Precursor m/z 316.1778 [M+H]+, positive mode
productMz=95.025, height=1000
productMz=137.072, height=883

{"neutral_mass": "315.1695", "candidate_formulas": "C10H27Cl2N7 (+0.1 ppm), C14H26N3O3P (-2.1 ppm), C16H21N5O2 (+3.2 ppm), C12H26FNO7 (+3.8 ppm), C11H19F2N9 (-8.3 ppm); 23 CHNOPSFCl formulas within 10 ppm", "formula": "C16H21N5O2", "smiles": "CC(C)n1cc(C(=O)N2CCC(Oc3cnccn3)CC2)cn1", "instrument": "Bruker timsTOF Pro 2", "collision_energy": "40 eV", "ccs": "273.2"}
